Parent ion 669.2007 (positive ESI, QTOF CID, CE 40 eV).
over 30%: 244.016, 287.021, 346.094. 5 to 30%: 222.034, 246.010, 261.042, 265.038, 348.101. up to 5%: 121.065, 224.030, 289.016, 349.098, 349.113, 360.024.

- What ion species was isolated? [2M+Na]+
- Elemental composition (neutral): C13H17N5O3S
- Note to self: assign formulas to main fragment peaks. 287.021 C10H8N4NaO3S+, 261.042 C9H10N4NaO2S+
- Write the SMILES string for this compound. CC(C)NC(=O)NC(=O)CSc1nnc(-c2ccco2)n1C
